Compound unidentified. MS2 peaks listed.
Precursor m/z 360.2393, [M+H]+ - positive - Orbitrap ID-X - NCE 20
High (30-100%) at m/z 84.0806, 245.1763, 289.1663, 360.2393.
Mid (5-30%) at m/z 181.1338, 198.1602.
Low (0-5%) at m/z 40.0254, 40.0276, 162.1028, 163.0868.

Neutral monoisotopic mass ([M+H]+): 360.2393 - 1.0073 = 359.2320 Da
How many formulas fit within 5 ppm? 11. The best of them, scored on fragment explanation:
C19H29N5O2 -0.3 ppm, 97%
C10H31FN9O2P -0.6 ppm, 74%
C17H34N3O3P -4.9 ppm, 70%
Assigned: C19H29N5O2; ppm error -0.3; rings + double bonds 8.
Working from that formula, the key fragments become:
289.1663 C15H21N4O2+, loss of pyrrolidine (C4H9N)
245.1763 C14H21N4+, loss of C5H9NO2
198.1602 C10H20N3O+, loss of C9H10N2O
181.1338 C10H17N2O+, loss of C9H13N3O
84.0806 C5H10N+, loss of C14H20N4O2; tetrahydropyridinium (piperidine type)
Observed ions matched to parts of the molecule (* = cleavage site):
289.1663 *C(=O)N1CCCC(NC(=O)Cc2n[nH]c3c2CCCC3)C1
198.1602 *NC1CCCN(C(=O)N2CCCC2)C1
181.1338 *C1CCCN(C(=O)N2CCCC2)C1
84.0806 *C1CCCN(*)C1
Final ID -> O=C(Cc1n[nH]c2c1CCCC2)NC1CCCN(C(=O)N2CCCC2)C1 | C19H29N5O2
Stereochemistry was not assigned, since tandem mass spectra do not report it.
